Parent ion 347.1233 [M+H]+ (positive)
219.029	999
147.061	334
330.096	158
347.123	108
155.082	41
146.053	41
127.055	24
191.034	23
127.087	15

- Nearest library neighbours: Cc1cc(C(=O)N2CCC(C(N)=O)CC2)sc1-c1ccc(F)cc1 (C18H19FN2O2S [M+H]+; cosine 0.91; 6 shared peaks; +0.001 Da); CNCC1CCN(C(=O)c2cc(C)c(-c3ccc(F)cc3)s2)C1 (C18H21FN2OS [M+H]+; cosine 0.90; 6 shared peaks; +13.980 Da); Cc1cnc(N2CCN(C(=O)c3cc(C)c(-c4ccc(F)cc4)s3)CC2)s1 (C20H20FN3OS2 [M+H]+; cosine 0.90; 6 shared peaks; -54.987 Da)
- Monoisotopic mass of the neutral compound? 346.1151
- Possible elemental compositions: C18H19FN2O2S (+2.6 ppm), C18H22N2OS2 (-3.8 ppm), C16H27O2PS2 (-8.6 ppm), C14H23Cl2F3N2 (-8.7 ppm), C15H21Cl2FN4 (+9.5 ppm); 88 CHNOPSFCl formulas within 10 ppm
- Deduce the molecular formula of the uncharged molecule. C18H19FN2O2S
- Peak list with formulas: 330.096 C18H17FNO2S+, 219.029 C12H8FOS+, 155.082 C7H11N2O2+
- What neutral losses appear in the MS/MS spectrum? H3N (ammonia) to 330.096
- What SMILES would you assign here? Cc1cc(C(=O)N2CCCC(C(N)=O)C2)sc1-c1ccc(F)cc1
- Proposed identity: 1-[5-(4-fluorophenyl)-4-methylthiophene-2-carbonyl]piperidine-3-carboxamide
- Instrument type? Bruker timsTOF Pro 2
- Energy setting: 20/40/60 eV combined
- CCS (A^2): 184.1
